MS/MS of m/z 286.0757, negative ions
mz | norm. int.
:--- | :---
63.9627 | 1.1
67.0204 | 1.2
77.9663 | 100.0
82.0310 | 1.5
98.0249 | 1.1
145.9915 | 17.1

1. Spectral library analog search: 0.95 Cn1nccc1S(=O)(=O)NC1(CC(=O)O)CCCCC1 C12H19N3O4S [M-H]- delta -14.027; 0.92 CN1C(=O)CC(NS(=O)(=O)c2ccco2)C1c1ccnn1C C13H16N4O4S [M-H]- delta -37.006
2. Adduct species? [M-H]-
3. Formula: C12H17NO5S
4. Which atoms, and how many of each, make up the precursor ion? C12H16NO5S-
5. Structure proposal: O=C(O)C1CCCCC1CNS(=O)(=O)c1ccco1
6. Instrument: Bruker timsTOF Pro 2
7. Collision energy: 60 eV
8. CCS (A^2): 162.4
